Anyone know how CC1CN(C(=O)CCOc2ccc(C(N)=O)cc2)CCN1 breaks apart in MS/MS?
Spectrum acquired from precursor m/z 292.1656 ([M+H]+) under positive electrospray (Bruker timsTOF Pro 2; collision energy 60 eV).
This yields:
| Ion m/z | Intensity |
| :--- | :--- |
| 127.0870 | 294 |
| 107.0495 | 373 |
| 103.0182 | 999 |
| 101.1080 | 393 |
| 99.0920 | 191 |
| 84.0812 | 478 |
| 77.0395 | 554 |
| 75.0234 | 203 |
